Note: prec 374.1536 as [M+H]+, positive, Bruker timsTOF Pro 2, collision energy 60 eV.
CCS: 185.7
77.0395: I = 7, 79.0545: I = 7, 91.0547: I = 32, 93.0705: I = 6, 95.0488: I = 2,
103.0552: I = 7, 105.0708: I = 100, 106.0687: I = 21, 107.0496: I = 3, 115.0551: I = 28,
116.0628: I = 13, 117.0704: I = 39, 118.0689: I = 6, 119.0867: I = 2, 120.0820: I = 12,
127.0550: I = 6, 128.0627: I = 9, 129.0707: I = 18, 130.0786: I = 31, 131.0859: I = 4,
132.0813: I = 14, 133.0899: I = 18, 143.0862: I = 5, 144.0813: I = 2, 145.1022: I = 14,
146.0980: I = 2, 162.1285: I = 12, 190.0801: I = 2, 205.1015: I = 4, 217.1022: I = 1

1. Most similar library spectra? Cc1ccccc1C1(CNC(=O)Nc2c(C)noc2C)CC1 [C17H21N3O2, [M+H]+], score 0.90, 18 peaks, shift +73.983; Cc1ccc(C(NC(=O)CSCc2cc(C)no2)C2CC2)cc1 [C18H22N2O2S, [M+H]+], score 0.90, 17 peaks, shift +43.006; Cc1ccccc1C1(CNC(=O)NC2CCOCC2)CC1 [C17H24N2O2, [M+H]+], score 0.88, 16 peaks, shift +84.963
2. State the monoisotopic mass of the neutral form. 373.1460
3. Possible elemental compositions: C19H23N3O3S (+0.8 ppm), C12H17F6N7 (+3.6 ppm), C18H28ClNO3S (-4.1 ppm), C14H29FNO5PS (-6.7 ppm), C11H24FN5O6S (+8.6 ppm); 86 CHNOPSFCl formulas within 10 ppm
4. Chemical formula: C19H23N3O3S
5. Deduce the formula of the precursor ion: C19H24N3O3S+
6. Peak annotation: 117.0704 C9H9+; 105.0708 C8H9+; 91.0547 C7H7+
7. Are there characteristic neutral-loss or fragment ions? 91.0547 = benzyl/tropylium
8. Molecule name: 3-{[1-(2-methylphenyl)cyclopropyl]methyl}-1-[(4-sulfamoylphenyl)methyl]urea
9. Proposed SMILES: Cc1ccccc1C1(CNC(=O)NCc2ccc(S(N)(=O)=O)cc2)CC1
